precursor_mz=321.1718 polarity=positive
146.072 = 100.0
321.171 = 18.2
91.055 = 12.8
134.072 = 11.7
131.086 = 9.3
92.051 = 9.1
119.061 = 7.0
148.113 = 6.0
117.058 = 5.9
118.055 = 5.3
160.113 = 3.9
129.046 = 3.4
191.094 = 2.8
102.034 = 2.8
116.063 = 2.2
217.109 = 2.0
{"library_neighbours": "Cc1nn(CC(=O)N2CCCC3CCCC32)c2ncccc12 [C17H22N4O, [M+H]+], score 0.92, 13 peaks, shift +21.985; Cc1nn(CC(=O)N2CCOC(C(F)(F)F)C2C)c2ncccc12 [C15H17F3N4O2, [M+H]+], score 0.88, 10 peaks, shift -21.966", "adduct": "[M+H]+", "formula": "C19H20N4O", "precursor_ion": "C19H21N4O+", "diagnostic_ions": "91.055 = benzyl/tropylium", "smiles": "Cc1nn(CC(=O)NC2(C)CC2c2ccccc2)c2ncccc12", "instrument": "Bruker timsTOF Pro 2", "collision_energy": "stepped 20/40/60 eV", "ccs": "183.4"}
